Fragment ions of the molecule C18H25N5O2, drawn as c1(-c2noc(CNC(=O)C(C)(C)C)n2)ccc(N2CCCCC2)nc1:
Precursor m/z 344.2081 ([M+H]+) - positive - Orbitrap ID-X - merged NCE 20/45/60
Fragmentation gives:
344.208 | 100; 188.118 | 82; 132.055 | 43; 186.103 | 21; 69.070 | 6; 57.070 | 6; 120.055 | 6; 204.113 | 4; 158.071 | 4; 203.129 | 3; 201.114 | 3; 147.066 | 3
